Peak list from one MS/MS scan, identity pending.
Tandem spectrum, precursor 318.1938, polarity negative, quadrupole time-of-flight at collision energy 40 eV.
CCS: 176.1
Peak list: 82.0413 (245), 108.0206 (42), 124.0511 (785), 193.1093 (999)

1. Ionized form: [M-H]-
2. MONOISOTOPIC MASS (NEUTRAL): 319.2008
3. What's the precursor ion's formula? C16H24N5O2-
4. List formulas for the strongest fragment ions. 193.1093 C9H13N4O-; 124.0511 C5H6N3O-; 108.0206 C4H2N3O-; 82.0413 C3H4N3-
5. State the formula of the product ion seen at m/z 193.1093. C9H13N4O-
6. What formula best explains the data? C16H25N5O2
7. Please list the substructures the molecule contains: amide; urea; pyrrolidine; pyrazole
8. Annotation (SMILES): CC(=O)Nc1ccn(C2CCN(C(=O)NC3CCCC3C)C2)n1
